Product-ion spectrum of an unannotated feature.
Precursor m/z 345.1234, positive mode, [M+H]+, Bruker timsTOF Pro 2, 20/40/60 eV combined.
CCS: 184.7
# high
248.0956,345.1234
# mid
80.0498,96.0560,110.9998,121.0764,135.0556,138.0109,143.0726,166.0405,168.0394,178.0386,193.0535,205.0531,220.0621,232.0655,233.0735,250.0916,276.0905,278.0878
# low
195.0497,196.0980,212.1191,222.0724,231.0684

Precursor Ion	C16H18ClN6O+
Formula	C16H17ClN6O
Rdbe	11
Smiles	CCc1c(NC(=O)C(C)n2cncn2)cnn1-c1cccc(Cl)c1
